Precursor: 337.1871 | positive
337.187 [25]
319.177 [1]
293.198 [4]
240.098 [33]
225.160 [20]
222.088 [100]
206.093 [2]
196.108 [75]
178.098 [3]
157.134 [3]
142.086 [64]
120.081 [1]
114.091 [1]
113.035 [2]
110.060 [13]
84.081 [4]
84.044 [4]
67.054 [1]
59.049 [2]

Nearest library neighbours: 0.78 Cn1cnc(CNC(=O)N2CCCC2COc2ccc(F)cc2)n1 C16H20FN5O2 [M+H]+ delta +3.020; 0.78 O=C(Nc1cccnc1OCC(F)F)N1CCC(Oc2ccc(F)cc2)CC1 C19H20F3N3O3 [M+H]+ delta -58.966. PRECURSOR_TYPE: [M+H]+. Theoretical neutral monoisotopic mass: 336.1798. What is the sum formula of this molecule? C16H24N4O4. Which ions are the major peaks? 293.198 C15H25N4O2+; 225.160 C12H21N2O2+; 222.088 C10H12N3O3+; 196.108 C9H14N3O2+; 142.086 C7H12NO2+; 110.060 C6H8NO+; 84.081 C5H10N+; 84.044 C4H6NO+. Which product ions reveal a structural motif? 84.081 = tetrahydropyridinium (piperidine type). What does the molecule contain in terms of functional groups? carboxylic acid; urea; piperidine; morpholine; pyrazole. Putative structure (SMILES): CC1CN(C(=O)N2CCC(n3ccc(C(=O)O)n3)CC2)CC(C)O1. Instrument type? Orbitrap ID-X. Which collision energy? NCE 20%.
